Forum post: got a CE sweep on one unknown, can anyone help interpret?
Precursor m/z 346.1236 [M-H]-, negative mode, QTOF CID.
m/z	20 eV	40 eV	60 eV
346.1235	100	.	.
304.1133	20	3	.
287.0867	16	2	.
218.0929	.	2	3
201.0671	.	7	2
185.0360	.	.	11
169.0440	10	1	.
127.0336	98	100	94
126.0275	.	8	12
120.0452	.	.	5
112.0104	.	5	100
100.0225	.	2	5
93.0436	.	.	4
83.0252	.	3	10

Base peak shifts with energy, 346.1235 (C17H20N3O3S-) first, then 112.0104 (C4H4N2S-) at the top of the ramp.
Q: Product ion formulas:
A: 304.1133 C15H18N3O2S-; 287.0867 C15H15N2O2S-; 169.0440 C7H9N2OS-; 127.0336 C5H7N2S-; 126.0275 C5H6N2S-; 112.0104 C4H4N2S-
Q: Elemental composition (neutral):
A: C17H21N3O3S
Q: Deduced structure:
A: c1(C)sc(NC(=O)CC(NC(C)=O)c2ccc(OC)cc2)nc1C
